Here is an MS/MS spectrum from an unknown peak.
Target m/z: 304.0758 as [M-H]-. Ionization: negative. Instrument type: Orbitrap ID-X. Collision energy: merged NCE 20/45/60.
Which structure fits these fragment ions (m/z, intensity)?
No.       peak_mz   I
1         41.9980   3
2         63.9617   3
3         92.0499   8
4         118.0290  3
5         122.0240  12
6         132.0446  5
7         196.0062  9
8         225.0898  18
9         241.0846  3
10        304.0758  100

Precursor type [M-H]-; M(neutral) = 304.0758 + 1.0073 = 305.0831 Da.
Exam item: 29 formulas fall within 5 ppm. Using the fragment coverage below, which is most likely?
C14H15N3O3S -1.1 ppm, 100%
C11H13F2N3O5 +2.5 ppm, 81%
C16H16ClNO3 +4.0 ppm, 81%
C15H16NO4P +4.5 ppm, 81%
C11H16FN3O4S -4.8 ppm, 100%
Equal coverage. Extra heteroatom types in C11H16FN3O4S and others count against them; C14H15N3O3S stands (-1.1 ppm, RDBE 9).
Taking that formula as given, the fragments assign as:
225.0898 C13H11N3O-, loss of CH3O2S
196.0062 C8H6NO3S-, loss of C6H8N2
92.0499 C6H6N-, loss of C8H8N2O3S
63.9617 O2S-, loss of C14H14N3O
41.9980 CNO-, loss of C13H14N2O2S; cyanate
With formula C14H15N3O3S, the structure that explains the spectrum is Cc1cc(C)nc(C(=O)Nc2ccc(S(C)(=O)=O)cc2)n1.
